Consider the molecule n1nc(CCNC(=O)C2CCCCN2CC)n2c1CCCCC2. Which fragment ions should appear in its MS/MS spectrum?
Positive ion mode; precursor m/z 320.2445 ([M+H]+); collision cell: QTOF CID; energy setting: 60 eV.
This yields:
productMz = np.array([112.113, 84.082, 164.119, 152.119, 122.072])
relInt = np.array([100, 27, 9, 3, 2])
